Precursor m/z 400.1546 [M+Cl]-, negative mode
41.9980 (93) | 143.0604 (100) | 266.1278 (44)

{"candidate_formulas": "C20H23N5O2 (+0.1 ppm), C14H28ClF4N3O (-1.4 ppm), C15H24ClN9 (+2.4 ppm), C17H29F2NO3S (+4.3 ppm); 21 CHNOPSFCl formulas within 5 ppm", "formula": "C20H23N5O2", "diagnostic_ions": "41.9980 = cyanate", "smiles": "CCc1noc(C2(NC(=O)c3cc(-c4ccccc4)n[nH]3)CCCCC2)n1", "name": "N-[1-(3-ETHYL-1,2,4-OXADIAZOL-5-YL)CYCLOHEXYL]-3-PHENYL-1H-PYRAZOLE-5-CARBOXAMIDE", "instrument": "Orbitrap ID-X", "collision_energy": "60% (normalized)"}
